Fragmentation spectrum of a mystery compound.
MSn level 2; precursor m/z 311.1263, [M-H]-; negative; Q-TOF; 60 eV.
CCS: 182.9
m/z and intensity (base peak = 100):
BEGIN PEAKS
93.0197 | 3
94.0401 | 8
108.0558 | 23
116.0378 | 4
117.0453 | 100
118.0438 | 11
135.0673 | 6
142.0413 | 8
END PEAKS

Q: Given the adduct [M-H]-, what is the neutral mass? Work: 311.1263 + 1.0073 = 312.1336 Da.
Taking C15H16N6O2 from the 39 candidates at 10 ppm (+0.3 ppm error, RDBE 11).
Annotated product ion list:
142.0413 C8H4N3-, loss of C7H11N3O2
135.0673 C6H7N4-, loss of C9H8N2O2
117.0453 C7H5N2-, loss of C8H10N4O2
116.0378 C7H4N2-, loss of C8H11N4O2
108.0558 C5H6N3-, loss of C10H9N3O2
94.0401 C4H4N3-, loss of C11H11N3O2
93.0197 C3HN4-, loss of C12H14N2O2
These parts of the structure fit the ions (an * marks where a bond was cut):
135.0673 *C1CC(c2ncn[nH]2)N(*)C1
117.0453 *c1cc2cnccc2[nH]1
116.0378 *c1cc2cnccc2[nH]1
94.0401 *CC(*)c1ncn[nH]1
Answer: C15H16N6O2, COC1CC(c2ncn[nH]2)N(C(=O)c2cc3cnccc3[nH]2)C1
